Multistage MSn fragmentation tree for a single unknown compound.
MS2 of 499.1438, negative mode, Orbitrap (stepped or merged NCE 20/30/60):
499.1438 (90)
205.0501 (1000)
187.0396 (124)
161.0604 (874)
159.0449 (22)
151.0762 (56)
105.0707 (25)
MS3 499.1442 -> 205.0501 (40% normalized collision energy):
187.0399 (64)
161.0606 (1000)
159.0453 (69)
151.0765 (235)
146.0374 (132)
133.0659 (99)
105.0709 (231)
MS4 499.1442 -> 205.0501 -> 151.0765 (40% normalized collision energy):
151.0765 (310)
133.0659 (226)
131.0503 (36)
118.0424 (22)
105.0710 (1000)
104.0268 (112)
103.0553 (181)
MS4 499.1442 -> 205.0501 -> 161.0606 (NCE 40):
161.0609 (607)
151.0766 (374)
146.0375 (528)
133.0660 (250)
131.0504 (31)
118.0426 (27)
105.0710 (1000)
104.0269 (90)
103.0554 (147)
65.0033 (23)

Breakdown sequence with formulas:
C22H27O13- -(C11H18O9)-> C11H9O4- -(CO2)-> C10H9O2-
1. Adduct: [M-H]-
2. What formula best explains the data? C22H28O13
3. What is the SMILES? O=C(O)CCc1cc2ccoc2cc1OC1OC(COC2OCC(O)(CO)C2O)C(O)C(O)C1O
